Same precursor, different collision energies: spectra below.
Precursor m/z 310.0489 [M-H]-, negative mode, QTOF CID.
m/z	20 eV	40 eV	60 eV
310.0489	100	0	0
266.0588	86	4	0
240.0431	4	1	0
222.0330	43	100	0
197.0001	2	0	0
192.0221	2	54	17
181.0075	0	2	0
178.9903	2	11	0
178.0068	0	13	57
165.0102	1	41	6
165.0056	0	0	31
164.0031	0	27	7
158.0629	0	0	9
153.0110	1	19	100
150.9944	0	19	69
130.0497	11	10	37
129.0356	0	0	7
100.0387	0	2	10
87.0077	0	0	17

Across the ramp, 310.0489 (C14H13ClNO5-) is the base peak at the low end and 153.0110 (C8H6ClO-) at the high end.
{"formula": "C14H14ClNO5", "smiles": "O=C(O)C1CN(C(=O)C2Cc3cc(Cl)ccc3O2)CCO1"}
